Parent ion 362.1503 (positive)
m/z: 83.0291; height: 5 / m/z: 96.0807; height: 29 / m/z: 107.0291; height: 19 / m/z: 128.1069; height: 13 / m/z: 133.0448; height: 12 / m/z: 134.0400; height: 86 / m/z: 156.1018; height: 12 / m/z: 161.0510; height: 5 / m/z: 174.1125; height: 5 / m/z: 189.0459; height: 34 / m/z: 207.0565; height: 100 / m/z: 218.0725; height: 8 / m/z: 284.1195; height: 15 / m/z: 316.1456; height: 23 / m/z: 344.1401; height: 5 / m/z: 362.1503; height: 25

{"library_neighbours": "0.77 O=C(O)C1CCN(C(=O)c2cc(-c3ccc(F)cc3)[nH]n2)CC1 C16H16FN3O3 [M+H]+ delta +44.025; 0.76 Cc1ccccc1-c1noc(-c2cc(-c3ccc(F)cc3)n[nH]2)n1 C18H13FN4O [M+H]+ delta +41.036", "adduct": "[M+H]+", "candidate_formulas": "C14H19N9OS (-0.8 ppm), C21H19N3O3 (+1.1 ppm), C18H20FN3O4 (-2.1 ppm); 40 CHNOPSFCl formulas within 5 ppm", "formula": "C18H20FN3O4", "fragments": "316.1456 C17H19FN3O2+; 284.1195 C16H15FN3O+; 189.0459 C10H6FN2O+; 128.1069 C7H14NO+; 96.0807 C6H10N+", "neutral_losses": "CH2O2 (formic acid (or H2O + CO)) to 316.1456", "smiles": "COCC1(C(=O)O)CCN(C(=O)c2cc(-c3ccc(F)cc3)n[nH]2)CC1", "instrument": "Orbitrap ID-X, MSn scans merged into one pseudo-MS2", "collision_energy": "merged NCE 20/30/40/60"}
